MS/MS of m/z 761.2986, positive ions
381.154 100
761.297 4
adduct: [2M+H]+
formula: C18H19F3N4O2
smiles: CC(C)N1CC(NC(=O)c2cccc(-n3nccc3C(F)(F)F)c2)CC1=O
name: N-[5-oxo-1-(propan-2-yl)pyrrolidin-3-yl]-3-[5-(trifluoromethyl)-1H-pyrazol-1-yl]benzamide
instrument: Bruker timsTOF Pro 2
collision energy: 20 eV
ccs: 260.6
